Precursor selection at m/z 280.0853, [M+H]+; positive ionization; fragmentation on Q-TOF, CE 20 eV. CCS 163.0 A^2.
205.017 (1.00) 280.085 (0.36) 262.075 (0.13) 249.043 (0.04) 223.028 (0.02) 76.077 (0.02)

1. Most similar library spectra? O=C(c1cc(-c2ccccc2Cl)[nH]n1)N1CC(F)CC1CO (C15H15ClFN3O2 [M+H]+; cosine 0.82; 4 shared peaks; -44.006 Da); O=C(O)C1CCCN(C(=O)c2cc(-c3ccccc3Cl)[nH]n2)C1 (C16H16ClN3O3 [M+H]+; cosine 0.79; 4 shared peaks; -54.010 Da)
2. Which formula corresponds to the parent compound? C13H14ClN3O2
3. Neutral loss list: H2O (water) to 262.075; CH5N (methylamine) to 249.043
4. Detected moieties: amide; alcohol; benzene ring; pyrazole; aryl chloride
5. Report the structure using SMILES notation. CN(CCO)C(=O)c1cc(-c2ccccc2Cl)[nH]n1
